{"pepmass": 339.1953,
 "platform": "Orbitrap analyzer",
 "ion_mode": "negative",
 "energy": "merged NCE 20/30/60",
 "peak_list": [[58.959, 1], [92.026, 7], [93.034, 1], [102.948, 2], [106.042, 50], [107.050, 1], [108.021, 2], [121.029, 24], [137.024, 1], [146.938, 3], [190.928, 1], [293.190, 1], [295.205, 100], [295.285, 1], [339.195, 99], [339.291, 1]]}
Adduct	[M-H]-
Candidate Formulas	C16H33ClO5 (+2.7 ppm), C10H26ClFN10 (+3.3 ppm), C22H28O3 (-3.7 ppm); 17 CHNOPSFCl formulas within 5 ppm
Formula	C22H28O3
Class	Stilbenes
Smiles	CCCCCCCc1ccc(CCc2cccc(O)c2C(=O)O)cc1
